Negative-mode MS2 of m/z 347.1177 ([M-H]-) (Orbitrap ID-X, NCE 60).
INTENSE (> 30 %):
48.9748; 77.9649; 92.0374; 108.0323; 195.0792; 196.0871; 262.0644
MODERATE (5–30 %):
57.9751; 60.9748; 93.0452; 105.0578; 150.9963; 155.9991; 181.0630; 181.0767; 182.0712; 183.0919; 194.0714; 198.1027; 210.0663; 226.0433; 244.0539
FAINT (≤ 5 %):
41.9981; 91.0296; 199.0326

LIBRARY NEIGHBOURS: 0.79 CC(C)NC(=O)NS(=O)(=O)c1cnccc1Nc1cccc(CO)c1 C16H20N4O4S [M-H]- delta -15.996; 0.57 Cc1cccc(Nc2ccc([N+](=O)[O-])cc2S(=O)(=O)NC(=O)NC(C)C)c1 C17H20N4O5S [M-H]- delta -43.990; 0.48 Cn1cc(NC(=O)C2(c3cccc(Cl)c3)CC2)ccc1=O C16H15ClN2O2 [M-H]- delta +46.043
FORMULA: C16H20N4O3S
DIAGNOSTIC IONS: 41.9981 = cyanate
CLASS: Organoheterocyclic compounds > Pyridines and derivatives > Pyridinesulfonamides
SMILES: Cc1cccc(Nc2ccncc2S(=O)(=O)NC(=O)NC(C)C)c1
NAME: Torasemide
